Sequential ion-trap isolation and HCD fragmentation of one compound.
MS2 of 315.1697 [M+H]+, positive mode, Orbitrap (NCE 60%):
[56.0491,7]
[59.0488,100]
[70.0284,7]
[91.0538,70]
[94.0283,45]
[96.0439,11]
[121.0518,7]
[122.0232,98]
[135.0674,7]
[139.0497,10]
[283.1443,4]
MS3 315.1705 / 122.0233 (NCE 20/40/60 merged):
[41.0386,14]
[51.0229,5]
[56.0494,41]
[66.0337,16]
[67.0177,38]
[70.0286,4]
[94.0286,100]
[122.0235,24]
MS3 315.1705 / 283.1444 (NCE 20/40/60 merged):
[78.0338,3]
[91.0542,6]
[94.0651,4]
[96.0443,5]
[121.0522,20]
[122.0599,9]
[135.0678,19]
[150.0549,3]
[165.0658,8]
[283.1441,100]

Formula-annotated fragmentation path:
C18H23N2O3+, minus C12H19NO gives C6H4NO2+
C18H23N2O3+, minus CH4O gives C17H19N2O2+
1. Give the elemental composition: C18H22N2O3
2. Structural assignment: COCCOc1cc(C(=O)NCCCc2ccccc2)ccn1
